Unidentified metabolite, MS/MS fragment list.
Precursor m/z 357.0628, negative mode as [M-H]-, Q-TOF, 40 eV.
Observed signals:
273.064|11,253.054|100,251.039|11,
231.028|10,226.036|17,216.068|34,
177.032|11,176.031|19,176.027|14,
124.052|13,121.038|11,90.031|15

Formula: C16H14ClF3N2O2
Name: (3S,4S)-1-[(5-chloroquinolin-8-yl)methyl]-4-(trifluoromethyl)pyrrolidine-3-carboxylic acid
Smiles: O=C(O)C1CN(Cc2ccc(Cl)c3cccnc23)CC1C(F)(F)F
